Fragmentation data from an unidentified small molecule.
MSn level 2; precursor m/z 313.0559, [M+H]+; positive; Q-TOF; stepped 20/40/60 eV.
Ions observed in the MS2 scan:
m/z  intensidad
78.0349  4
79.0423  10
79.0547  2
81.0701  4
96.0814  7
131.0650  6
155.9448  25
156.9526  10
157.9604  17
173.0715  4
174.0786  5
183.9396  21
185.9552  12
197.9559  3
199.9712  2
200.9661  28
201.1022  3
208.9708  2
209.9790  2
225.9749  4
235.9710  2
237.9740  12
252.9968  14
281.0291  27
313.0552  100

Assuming [M+H]+, what neutral mass results? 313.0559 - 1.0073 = 312.0486 Da.
Elemental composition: C13H17BrN2O2, +4.1 ppm, RDBE 6.
Peak-by-peak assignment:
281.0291 C12H14BrN2O+, loss of methanol (CH4O)
252.9968 C10H10BrN2O+, loss of C3H8O
200.9661 C6H6BrN2O+, loss of C7H12O
185.9552 C6H5BrNO+, loss of C7H13NO
183.9396 C6H3BrNO+, loss of C7H15NO
157.9604 C5H5BrN+, loss of C8H13NO2
155.9448 C5H3BrN+, loss of C8H15NO2
Note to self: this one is COC1(C(C)NC(=O)c2cncc(Br)c2)CCC1, C13H17BrN2O2.
